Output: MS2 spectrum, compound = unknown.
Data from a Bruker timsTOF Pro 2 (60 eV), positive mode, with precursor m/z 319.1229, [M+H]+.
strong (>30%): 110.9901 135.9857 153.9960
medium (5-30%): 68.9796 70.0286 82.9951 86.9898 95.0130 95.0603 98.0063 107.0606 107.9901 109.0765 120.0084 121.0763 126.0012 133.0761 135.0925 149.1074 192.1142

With [M+H]+ as the ion type, we get M = 319.1229 - 1.0073 = 318.1156.
Entry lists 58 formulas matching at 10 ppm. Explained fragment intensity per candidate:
C12H19FN4O3S -1.8 ppm, 100%
C15H18N4O2S +1.8 ppm, 100%
C13H23N2O3PS -3.4 ppm, 100%
Candidate C15H18N4O2S preferred (+1.8 ppm, RDBE 9); candidates such as C12H19FN4O3S achieve the same coverage only with more heteroatom kinds.
Which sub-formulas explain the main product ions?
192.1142 C10H14N3O+, loss of C5H5NOS
153.9960 C6H4NO2S+, loss of C9H15N3
135.9857 C6H2NOS+, loss of C9H17N3O
135.0925 C8H11N2+, loss of C7H8N2O2S
126.0012 C5H4NOS+, loss of C10H15N3O
121.0763 C7H9N2+, loss of C8H10N2O2S
110.9901 C5H3OS+, loss of C10H16N4O
109.0765 C6H9N2+, loss of C9H10N2O2S
82.9951 C4H3S+, loss of C11H16N4O2
Substructure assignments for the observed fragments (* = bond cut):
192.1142 *C(=O)N1CCCC(c2nccn2C)C1
153.9960 *C(=O)c1cc(C(N)=O)cs1
126.0012 *c1cc(C(N)=O)cs1
82.9951 *c1csc(*)c1
Structure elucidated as Cn1ccnc1C1CCCN(C(=O)c2cc(C(N)=O)cs2)C1; its formula is C15H18N4O2S.
Note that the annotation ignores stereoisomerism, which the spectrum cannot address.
